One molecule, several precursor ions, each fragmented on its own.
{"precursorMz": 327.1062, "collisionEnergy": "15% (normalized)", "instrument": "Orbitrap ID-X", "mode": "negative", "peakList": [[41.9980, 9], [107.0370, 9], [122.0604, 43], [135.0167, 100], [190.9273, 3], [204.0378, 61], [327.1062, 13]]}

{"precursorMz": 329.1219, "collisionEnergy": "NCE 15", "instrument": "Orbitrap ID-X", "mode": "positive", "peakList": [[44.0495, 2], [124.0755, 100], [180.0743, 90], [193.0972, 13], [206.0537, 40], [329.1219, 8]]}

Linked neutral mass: 328.1135 from 327.1062 as [M-H]-; 328.1146 from 329.1219 as [M+H]+
Q: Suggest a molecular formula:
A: C14H15F3N4O2
Q: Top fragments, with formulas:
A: from the [M-H]- precursor, 41.9980 CNO-
Q: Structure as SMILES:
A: COc1cccc(NC(=O)NCCn2ccc(C(F)(F)F)n2)c1
